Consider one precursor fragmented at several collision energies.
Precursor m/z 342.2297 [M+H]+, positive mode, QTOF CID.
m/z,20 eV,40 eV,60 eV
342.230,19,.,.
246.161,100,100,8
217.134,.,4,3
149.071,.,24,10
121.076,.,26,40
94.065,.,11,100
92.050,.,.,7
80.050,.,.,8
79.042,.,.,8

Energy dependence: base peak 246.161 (C14H20N3O+) at low CE -> 94.065 (C6H8N+) at high CE.
Q: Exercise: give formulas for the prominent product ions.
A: 246.161 C14H20N3O+, 149.071 C8H9N2O+, 121.076 C7H9N2+, 94.065 C6H8N+
Q: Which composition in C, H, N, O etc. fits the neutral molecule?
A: C19H27N5O
Q: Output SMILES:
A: Cc1cc(C)n(CC2CCCCN2C(=O)c2ccnc(N(C)C)c2)n1
